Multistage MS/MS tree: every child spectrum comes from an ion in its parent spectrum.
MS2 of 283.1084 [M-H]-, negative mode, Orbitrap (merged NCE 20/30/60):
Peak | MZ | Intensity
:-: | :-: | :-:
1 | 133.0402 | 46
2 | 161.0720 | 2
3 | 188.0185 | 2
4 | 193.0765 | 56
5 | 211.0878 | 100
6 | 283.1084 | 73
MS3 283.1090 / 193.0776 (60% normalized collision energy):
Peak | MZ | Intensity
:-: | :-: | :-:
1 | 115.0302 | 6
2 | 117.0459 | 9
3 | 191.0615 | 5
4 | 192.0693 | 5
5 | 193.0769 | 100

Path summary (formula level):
C16H15N2O3-, minus C3H6O3 gives C13H9N2-
formula	C16H16N2O3
smiles	COCC(=O)Nc1ccccc1NC(=O)c1ccccc1
